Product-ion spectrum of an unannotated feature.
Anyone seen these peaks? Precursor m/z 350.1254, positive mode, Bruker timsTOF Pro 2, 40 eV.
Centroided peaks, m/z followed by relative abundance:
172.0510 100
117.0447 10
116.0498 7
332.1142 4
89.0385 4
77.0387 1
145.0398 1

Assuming [M+H]+, what neutral mass results? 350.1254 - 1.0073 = 349.1181 Da.
At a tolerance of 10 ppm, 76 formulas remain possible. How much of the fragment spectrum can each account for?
C15H16FN5O4 -1.5 ppm, 100%
C18H15N5O3 +1.8 ppm, 100%
C16H20N3O4P -2.9 ppm, 100%
C17H20ClN3O3 -3.4 ppm, 100%
Candidate C18H15N5O3 preferred (+1.8 ppm, RDBE 14); candidates such as C15H16FN5O4 achieve the same coverage only with more heteroatom kinds.
Proposed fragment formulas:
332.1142 C18H14N5O2+, loss of water (H2O)
172.0510 C9H6N3O+, loss of C9H10N2O2
117.0447 C7H5N2+, loss of C11H11N3O3
116.0498 C8H6N+, loss of C10H10N4O3
89.0385 C7H5+, loss of C11H11N5O3
Substructures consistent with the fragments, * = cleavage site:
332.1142 *c1ccc(NC(=O)c2cnn(-c3ccccc3)n2)cc1NC(=O)C(*)C
172.0510 *C(=O)c1cnn(-c2ccccc2)n1
What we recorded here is N-(2-methyl-3-oxo-3,4-dihydro-2H-1,4-benzoxazin-6-yl)-2-phenyl-2H-1,2,3-triazole-4-carboxamide, with formula C18H15N5O3 and SMILES CC1Oc2ccc(NC(=O)c3cnn(-c4ccccc4)n3)cc2NC1=O.
